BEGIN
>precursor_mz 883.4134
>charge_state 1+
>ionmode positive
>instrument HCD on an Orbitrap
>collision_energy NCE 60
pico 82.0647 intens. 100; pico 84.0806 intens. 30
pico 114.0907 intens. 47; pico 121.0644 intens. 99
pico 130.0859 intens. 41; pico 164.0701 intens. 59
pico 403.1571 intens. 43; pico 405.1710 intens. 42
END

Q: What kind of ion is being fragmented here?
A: [M+H]+
Q: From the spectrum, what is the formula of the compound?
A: C49H54N8O8
Q: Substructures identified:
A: amide; methoxy; carbamate; benzene ring; pyrrolidine; imidazole
Q: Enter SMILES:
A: COCC1CC(c2ncc(-c3ccc4c(c3)COc3cc5c(ccc6[nH]c(C7CCC(C)N7C(=O)C(NC(=O)OC)C(C)C)nc65)cc3-4)[nH]2)N(C(=O)C(NC(=O)OC)c2ccccc2)C1
Q: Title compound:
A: Velpatasvir
